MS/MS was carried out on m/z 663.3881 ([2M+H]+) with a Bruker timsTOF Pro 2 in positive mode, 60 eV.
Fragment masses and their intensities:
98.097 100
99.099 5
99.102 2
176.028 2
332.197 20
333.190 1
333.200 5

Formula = C18H25N3O3
Fragments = 332.197 C18H26N3O3+; 98.097 C6H12N+
Rdbe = 8
Groups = amide; tertiary amine; benzene ring; piperidine; morpholine
Smiles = CN1CCCCC1C(=O)Nc1cccc(C(=O)N2CCOCC2)c1
